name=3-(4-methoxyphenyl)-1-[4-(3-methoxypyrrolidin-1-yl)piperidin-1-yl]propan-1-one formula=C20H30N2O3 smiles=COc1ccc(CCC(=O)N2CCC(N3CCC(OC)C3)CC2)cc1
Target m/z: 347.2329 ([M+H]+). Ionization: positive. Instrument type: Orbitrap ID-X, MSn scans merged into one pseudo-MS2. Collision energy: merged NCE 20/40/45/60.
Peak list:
51.0229 24
55.0540 91
56.0492 135
70.0649 93
77.0385 40
78.0463 163
82.0649 29
84.0804 712
91.0541 48
95.0490 29
102.0910 98
110.0962 97
114.0911 79
121.0645 334
185.1647 56
347.2326 999
